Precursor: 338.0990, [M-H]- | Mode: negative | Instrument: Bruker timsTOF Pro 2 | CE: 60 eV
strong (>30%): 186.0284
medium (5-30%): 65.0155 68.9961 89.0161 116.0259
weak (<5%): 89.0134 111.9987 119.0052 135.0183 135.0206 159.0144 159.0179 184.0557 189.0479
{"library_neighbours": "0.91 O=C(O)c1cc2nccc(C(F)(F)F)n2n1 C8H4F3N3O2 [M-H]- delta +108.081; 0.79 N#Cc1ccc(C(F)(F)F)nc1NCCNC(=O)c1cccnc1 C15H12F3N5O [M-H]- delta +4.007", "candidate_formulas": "C10H21F3NO6P (+1.2 ppm), C13H12F3N7O (+2.2 ppm), C12H17ClF3N5O (-3.2 ppm), C12H22NO8P (-6.0 ppm); 75 CHNOPSFCl formulas within 10 ppm", "formula": "C13H12F3N7O", "fragments": "186.0284 C7H3F3N3-; 116.0259 C6H2N3-; 68.9961 CF3-", "rdbe": "10", "smiles": "CCn1nncc1CNC(=O)c1cc2nccc(C(F)(F)F)n2n1"}
